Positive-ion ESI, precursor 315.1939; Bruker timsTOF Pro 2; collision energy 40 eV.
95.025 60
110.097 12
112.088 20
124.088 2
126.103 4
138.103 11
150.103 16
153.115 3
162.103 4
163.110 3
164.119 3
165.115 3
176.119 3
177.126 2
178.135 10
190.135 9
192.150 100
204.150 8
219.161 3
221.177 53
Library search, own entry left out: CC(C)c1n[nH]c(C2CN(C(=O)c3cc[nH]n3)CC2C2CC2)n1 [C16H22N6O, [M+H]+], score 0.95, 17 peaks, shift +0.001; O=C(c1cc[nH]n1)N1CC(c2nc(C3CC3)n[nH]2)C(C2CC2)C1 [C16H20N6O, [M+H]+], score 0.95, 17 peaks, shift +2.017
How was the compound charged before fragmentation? [M+H]+
Possible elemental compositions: C16H22N6O (+3.5 ppm), C20H26O3 (-5.0 ppm), C21H24F2 (+6.4 ppm), C15H26N2O5 (+7.8 ppm); 22 CHNOPSFCl formulas within 10 ppm
Best-fit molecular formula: C16H22N6O
What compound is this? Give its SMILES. CC(C)c1n[nH]c(C2CN(C(=O)c3cnc[nH]3)CC2C2CC2)n1
